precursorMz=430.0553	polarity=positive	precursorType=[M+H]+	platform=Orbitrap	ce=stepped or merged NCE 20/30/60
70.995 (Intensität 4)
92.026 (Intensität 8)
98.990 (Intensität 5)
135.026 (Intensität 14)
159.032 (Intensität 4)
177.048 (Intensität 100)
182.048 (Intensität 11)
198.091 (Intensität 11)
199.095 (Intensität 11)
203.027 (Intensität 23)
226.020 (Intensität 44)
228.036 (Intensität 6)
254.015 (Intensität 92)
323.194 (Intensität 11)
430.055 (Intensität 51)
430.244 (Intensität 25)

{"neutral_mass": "429.0485", "precursor_ion": "C19H17ClN5OS2+", "fragments": "254.015 C10H9ClN3OS+, 226.020 C9H9ClN3S+, 177.048 C9H9N2S+", "formula": "C19H16ClN5OS2", "rdbe": "14", "groups": "amide, benzene ring, pyrazole, thiazole, aryl chloride", "smiles": "c1cccc(-c2csc(NC(=O)Cc3csc(-n4nc(C)c(Cl)c4C)n3)n2)c1", "name": "2-[2-(4-chloro-3,5-dimethyl-1H-pyrazol-1-yl)-1,3-thiazol-4-yl]-N-(4-phenyl-1,3-thiazol-2-yl)acetamide"}
